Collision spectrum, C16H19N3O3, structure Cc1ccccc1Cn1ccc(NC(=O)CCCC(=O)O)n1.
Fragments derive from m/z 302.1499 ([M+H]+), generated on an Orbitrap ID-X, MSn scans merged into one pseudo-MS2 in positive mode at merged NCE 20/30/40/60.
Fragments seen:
INTENSE, 30-100%: 105.070 [C8H9+]
MODERATE, 5-30%: 51.023 [C4H3+], 53.039 [C4H5+], 77.038 [C6H5+], 79.054 [C6H7+], 95.049, 103.054 [C8H7+], 188.118 [C11H14N3+], 284.140 [C16H18N3O2+], 302.151 [C16H20N3O3+]
